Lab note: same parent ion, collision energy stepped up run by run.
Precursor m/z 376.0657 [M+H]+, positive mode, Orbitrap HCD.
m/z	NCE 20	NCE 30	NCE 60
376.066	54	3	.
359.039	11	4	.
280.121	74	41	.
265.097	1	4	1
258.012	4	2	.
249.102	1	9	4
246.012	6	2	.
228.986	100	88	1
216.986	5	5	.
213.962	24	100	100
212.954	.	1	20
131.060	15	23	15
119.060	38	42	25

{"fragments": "359.039 C17H16BrN2O2+, 280.121 C17H16N2O2+, 228.986 C9H10BrO2+, 212.954 C8H6BrO2+, 131.060 C8H7N2+, 119.060 C7H7N2+", "formula": "C17H18BrN3O2", "smiles": "COc1cc(Br)cc(CNCc2nc3ccccc3[nH]2)c1OC"}
